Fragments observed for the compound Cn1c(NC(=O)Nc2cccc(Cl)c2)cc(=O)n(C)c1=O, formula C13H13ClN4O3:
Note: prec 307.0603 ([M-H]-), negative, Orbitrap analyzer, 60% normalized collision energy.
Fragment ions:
<5% | 250.038
5-30% | 175.006 64.006 154.061 126.011 40.019
>30% | 65.998 79.029 97.040
